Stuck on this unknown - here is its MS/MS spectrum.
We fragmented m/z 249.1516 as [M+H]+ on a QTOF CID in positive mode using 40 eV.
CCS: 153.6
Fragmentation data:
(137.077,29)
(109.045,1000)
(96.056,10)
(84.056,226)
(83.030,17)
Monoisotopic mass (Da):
248.1437
What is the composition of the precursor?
C13H18FN4+
What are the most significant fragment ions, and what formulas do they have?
109.045 C7H6F+; 84.056 C3H6N3+
Which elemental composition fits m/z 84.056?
C3H6N3+
Name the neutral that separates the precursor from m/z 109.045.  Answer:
C6H12N4
Signature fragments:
109.045 = fluorobenzyl
Which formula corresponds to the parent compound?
C13H17FN4
Equivalents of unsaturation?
7
Annotated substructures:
secondary amine, benzene ring, aryl fluoride
Candidate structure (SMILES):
CC(Cc1ccccc1F)NCc1ncnn1C
